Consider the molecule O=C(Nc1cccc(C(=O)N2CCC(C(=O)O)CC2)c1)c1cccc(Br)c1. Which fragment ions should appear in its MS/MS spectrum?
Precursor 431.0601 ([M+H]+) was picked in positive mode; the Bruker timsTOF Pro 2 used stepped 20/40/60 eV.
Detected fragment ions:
154.949,5 [C6H4Br+] 167.073,6 [C12H9N+] 168.058,7 [C12H8O+] 182.944,55 [C7H4BrO+] 195.068,15 [C13H9NO+] 245.992,3 [C12H9BrN+] 255.977,6 [C13H7BrN+] 273.987,8 [C13H9BrNO+] 301.982,100 [C14H9BrNO2+] 413.051,4 [C20H18BrN2O3+] 431.061,40 [C20H20BrN2O4+]
CCS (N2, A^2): 202.4
